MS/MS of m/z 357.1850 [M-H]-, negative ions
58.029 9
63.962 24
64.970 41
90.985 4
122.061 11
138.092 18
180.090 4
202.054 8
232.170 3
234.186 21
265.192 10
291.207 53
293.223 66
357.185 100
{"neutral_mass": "358.1926", "candidate_formulas": "C20H27ClN4 (-0.4 ppm), C17H30N2O4S (-1.0 ppm), C18H23FN6O (+1.5 ppm), C14H31FN2O5S (-4.2 ppm), C18H26N6S (-4.7 ppm); 28 CHNOPSFCl formulas within 5 ppm", "formula": "C17H30N2O4S", "precursor_ion": "C17H29N2O4S-", "neutral_losses": "O2S (sulfur dioxide) to 293.223", "smiles": "CC(=O)N1CC2(C1)C(C(=O)NC(C)(C)CC(C)(C)C)CCS2(=O)=O", "name": "2-acetyl-5,5-dioxo-N-(2,4,4-trimethylpentan-2-yl)-5lambda6-thia-2-azaspiro[3.4]octane-8-carboxamide", "instrument": "Orbitrap ID-X", "collision_energy": "NCE 20%"}
